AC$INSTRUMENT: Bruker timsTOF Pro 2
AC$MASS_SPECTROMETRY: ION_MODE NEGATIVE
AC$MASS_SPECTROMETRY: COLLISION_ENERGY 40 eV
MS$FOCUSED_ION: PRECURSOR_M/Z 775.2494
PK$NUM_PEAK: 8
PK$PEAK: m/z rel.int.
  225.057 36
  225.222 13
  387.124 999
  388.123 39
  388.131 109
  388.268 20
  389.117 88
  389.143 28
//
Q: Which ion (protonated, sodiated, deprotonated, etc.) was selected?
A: [2M-H]-
Q: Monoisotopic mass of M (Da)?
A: 388.1302
Q: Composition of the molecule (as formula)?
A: C19H21ClN4O3
Q: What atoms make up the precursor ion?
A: C38H41Cl2N8O6-
